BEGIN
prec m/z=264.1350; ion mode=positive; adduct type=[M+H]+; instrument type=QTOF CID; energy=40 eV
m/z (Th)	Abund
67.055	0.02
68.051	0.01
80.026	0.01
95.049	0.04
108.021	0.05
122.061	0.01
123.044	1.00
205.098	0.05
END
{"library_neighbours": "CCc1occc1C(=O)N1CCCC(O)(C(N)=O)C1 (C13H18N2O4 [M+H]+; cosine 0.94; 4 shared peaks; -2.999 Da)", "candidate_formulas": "C13H17N3O3 (+2.8 ppm), C11H19F2N3S (+3.6 ppm), C12H22ClNO3 (-4.2 ppm), C8H17F4N3O2 (+7.7 ppm), C13H20ClF2N (+9.5 ppm); 11 CHNOPSFCl formulas within 10 ppm", "formula": "C13H17N3O3", "fragments": "205.098 C11H13N2O2+; 95.049 C6H7O+", "name": "N-{2-[5-(2-ethylfuran-3-yl)-1,2,4-oxadiazol-3-yl]propan-2-yl}acetamide", "smiles": "CCc1occc1-c1nc(C(C)(C)NC(C)=O)no1"}
